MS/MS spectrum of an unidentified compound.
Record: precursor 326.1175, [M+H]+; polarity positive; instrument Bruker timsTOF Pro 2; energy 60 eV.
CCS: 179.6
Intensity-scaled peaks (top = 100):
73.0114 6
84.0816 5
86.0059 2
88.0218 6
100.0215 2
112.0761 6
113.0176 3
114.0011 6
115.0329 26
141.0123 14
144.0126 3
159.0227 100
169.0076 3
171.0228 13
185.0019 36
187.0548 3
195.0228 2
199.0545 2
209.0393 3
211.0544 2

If [M+H]+ is correct, the neutral compound is 326.1175 - 1.0073 = 325.1102 Da.
Got 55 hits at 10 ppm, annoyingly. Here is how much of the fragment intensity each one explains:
C12H13F2N7O2 +1.1 ppm, 91%
C14H19N3O4S +1.8 ppm, 100%
C12H21FNO6P +3.6 ppm, 90%
C9H20ClN7O2S +4.5 ppm, 96%
C11H17F2N3O6 +5.2 ppm, 92%
Preferred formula C14H19N3O4S -- +1.8 ppm, RDBE 7, strongest fragment support.
Working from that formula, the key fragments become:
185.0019 C6H5N2O3S+, loss of C8H15NO
141.0123 C5H5N2OS+, loss of C9H15NO3
115.0329 C4H7N2S+, loss of C10H13NO4
114.0011 C4H4NOS+, loss of C10H16N2O3
112.0761 C6H10NO+, loss of C8H10N2O3S
Structure: CCOC(=O)c1sc(NC(=O)C2(C)CCC(=O)NC2)nc1C (C14H19N3O4S).
